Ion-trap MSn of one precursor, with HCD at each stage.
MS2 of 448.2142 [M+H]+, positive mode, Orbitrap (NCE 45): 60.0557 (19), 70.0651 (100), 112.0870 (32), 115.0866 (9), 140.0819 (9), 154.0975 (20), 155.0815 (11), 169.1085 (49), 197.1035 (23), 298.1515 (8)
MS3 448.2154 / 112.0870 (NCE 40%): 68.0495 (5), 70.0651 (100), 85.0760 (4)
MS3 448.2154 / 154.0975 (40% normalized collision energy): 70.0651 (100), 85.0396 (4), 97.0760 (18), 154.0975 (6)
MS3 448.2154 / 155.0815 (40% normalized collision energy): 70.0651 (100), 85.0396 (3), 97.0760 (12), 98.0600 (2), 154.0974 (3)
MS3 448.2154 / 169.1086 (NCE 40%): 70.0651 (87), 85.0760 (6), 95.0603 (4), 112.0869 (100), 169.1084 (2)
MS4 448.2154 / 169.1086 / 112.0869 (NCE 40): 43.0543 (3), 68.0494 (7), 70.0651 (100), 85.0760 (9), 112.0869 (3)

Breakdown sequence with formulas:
C16H30N7O8+, minus C11H20N4O8 gives C5H10N3+
C16H30N7O8+, minus C9H18N4O7 gives C7H12N3O+
C16H30N7O8+, minus C9H19N5O6 gives C7H11N2O2+
C16H30N7O8+, minus C9H17N3O7 gives C7H13N4O+, minus C2H3NO gives C5H10N3+
{"formula": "C16H29N7O8", "name": "Arg-gly-glu-ser", "smiles": "NC(N)=NCCCC(N)C(=O)NCC(=O)NC(CCC(=O)O)C(=O)NC(CO)C(=O)O"}
